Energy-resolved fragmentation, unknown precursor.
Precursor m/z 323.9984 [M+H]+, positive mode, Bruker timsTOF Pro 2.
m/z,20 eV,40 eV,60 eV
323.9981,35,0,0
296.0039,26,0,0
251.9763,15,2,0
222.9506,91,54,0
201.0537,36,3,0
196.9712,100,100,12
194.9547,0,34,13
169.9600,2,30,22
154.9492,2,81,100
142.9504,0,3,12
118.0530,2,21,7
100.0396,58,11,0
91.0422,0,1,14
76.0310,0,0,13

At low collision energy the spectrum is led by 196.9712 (C7H6BrN2+); at high energy, 154.9492 (C6H4Br+) takes over.
fragments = 296.0039 C11H11BrN3O2+, 251.9763 C9H7BrN3O+, 222.9506 C8H4BrN2O+, 196.9712 C7H6BrN2+, 194.9547 C7H4BrN2+, 154.9492 C6H4Br+, 118.0530 C7H6N2+, 100.0396 C4H6NO2+
formula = C12H10BrN3O3
smiles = O=C1NC(c2nc(-c3ccc(Br)cc3)no2)CCO1
